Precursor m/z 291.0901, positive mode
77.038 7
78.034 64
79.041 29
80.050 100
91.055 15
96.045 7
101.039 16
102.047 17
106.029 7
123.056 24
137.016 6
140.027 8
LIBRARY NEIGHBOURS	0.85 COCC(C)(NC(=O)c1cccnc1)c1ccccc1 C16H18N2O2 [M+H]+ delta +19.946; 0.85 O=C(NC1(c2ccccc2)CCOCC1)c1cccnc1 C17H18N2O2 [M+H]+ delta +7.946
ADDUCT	[M+H]+
CANDIDATE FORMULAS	C12H16ClFN2O3 (-1.8 ppm), C15H15ClN2O2 (+2.1 ppm), C9H20Cl2N2O4 (+9.7 ppm); 50 CHNOPSFCl formulas within 10 ppm
FORMULA	C15H15ClN2O2
GROUPS	amide; methoxy; benzene ring; pyridine; aryl chloride
SMILES	COCC(NC(=O)c1cccnc1)c1ccc(Cl)cc1
INSTRUMENT	Bruker timsTOF Pro 2
COLLISION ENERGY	60 eV
CCS	178.3
